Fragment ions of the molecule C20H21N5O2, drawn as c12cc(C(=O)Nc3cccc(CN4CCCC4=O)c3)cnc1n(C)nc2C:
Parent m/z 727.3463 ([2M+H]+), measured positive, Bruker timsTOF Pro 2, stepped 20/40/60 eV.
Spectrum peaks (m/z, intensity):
132.0459:102[C8H6NO+] 279.1245:392[C16H15N4O+] 346.1671:60[C20H20N5O+] 364.1773:999[C20H22N5O2+]
